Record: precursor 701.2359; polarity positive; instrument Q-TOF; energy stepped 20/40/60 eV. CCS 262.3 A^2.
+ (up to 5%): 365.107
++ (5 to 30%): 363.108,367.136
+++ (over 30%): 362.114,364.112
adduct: [2M+Na]+
formula: C17H22ClNO4
